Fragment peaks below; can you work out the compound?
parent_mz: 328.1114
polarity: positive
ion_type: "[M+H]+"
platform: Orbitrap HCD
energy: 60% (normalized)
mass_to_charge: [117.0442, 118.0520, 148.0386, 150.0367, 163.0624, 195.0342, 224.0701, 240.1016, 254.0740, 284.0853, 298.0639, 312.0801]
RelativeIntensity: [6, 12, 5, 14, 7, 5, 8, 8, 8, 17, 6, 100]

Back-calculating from [M+H]+, 328.1114 - 1.0073 yields a neutral mass of 327.1041 Da.
We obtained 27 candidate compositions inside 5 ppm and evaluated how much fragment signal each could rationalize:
C17H17N3O2S -0.1 ppm, 100%
C8H19FN7O2PS -0.4 ppm, 94%
C9H19ClFN7OS -1.0 ppm, 85%
C10H17N9S2 -2.2 ppm, 93%
C14H18FN3O3S -3.6 ppm, 89%
Formula C17H17N3O2S matches the most product ion signal (-0.1 ppm, 11 rings plus double bonds).
Subformula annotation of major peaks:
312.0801 C16H14N3O2S+, loss of CH4
298.0639 C15H12N3O2S+, loss of C2H6
284.0853 C15H14N3OS+, loss of C2H4O
254.0740 C14H12N3S+, loss of C3H6O2
Spectrum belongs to 3-(3,4-dimethoxyphenyl)-5-(methylsulfanyl)-4-phenyl-4H-1,2,4-triazole (C17H17N3O2S); structure given as COc1ccc(-c2nnc(SC)n2-c2ccccc2)cc1OC.
